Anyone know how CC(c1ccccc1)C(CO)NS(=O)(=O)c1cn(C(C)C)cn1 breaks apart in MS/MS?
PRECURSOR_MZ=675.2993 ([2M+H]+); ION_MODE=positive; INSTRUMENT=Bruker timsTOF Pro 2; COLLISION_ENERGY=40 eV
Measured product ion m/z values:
# m/e	INTENSITY (%)
190.065	23
192.059	2
338.152	100
Collision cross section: 248.6
